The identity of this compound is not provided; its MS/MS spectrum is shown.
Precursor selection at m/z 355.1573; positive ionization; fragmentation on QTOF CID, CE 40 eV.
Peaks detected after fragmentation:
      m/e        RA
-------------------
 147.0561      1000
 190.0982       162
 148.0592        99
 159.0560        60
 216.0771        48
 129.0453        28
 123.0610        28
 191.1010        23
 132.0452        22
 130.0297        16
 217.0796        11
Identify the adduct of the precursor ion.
[M+H]+
Assigned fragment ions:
216.0771 C11H10N3O2+
Which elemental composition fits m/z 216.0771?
C11H10N3O2+
Neutral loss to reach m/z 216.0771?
C8H10FN
Formula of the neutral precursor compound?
C19H19FN4O2
How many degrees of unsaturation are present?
12
Which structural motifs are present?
urea, benzene ring, pyrimidine, aryl fluoride
Which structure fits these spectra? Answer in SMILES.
CN(Cc1nc2ccccc2c(=O)[nH]1)C(=O)NCCc1ccccc1F
